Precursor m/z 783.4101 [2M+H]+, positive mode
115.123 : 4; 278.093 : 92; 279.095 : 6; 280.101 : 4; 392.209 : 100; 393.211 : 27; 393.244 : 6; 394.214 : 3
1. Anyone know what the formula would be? C22H25N5O2
2. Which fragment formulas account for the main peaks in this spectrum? 392.209 C22H26N5O2+, 278.093 C16H12N3O2+, 115.123 C6H15N2+
3. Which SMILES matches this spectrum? CCN1CCN(Cc2ccc(NC(=O)c3cc(-c4cccnc4)on3)cc2)CC1
4. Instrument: Bruker timsTOF Pro 2
5. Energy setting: 40 eV
6. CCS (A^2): 292.3
